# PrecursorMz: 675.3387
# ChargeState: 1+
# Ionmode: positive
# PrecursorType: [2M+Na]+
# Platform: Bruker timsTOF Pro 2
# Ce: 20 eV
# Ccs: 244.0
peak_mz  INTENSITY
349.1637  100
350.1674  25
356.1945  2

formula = C18H22N4O2
fragments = 349.1637 C18H22N4NaO2+
